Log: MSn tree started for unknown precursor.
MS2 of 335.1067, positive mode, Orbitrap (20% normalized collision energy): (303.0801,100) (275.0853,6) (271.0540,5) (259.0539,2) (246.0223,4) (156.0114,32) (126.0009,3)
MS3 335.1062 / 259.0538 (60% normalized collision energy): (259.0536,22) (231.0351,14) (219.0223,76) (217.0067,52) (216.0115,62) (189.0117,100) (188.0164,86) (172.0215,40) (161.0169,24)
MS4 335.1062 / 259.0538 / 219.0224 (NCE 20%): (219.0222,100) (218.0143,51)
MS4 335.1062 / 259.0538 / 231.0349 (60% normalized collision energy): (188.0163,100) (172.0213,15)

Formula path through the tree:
C16H19N2O4S+, minus C3H8O2 gives C13H11N2O2S+, minus C3H4 gives C10H7N2O2S+
C16H19N2O4S+, minus C3H8O2 gives C13H11N2O2S+, minus CH2N gives C12H9NO2S+
{"adduct": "[M+H]+", "formula": "C16H18N2O4S", "smiles": "COCc1ncsc1C(=O)N1CC(C)Oc2ccc(OC)cc21"}
